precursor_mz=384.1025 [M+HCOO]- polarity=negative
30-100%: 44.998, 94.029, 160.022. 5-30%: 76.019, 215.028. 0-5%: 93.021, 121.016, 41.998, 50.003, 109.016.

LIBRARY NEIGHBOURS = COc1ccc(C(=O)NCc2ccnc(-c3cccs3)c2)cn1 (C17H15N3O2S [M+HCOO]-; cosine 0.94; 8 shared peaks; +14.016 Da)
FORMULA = C18H17N3O2S
FRAGMENTS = 215.028 C11H7N2OS-, 94.029 C5H4NO-, 76.019 C5H2N-
SMILES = C(=O)(NCc1cncc(-c2cccs2)c1)c1ccc(OCC)nc1
INSTRUMENT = Orbitrap ID-X
COLLISION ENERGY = 60% (normalized)
